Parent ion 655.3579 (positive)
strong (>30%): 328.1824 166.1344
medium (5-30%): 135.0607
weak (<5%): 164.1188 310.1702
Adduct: [2M+H]+
Neutral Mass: 327.1747
Formula: C19H22FN3O
Precursor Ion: C38H45F2N6O2+
Fragments: 328.1824 C19H23FN3O+, 166.1344 C9H16N3+, 135.0607 C9H8F+
Name: 1-(5-fluoro-2,3-dihydro-1H-indene-1-carbonyl)-4-(3-methyl-1H-pyrazol-5-yl)piperidine
Smiles: Cc1cc(C2CCN(C(=O)C3CCc4cc(F)ccc43)CC2)[nH]n1
Instrument: Bruker timsTOF Pro 2
Collision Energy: 20/40/60 eV combined
Ccs: 242.5
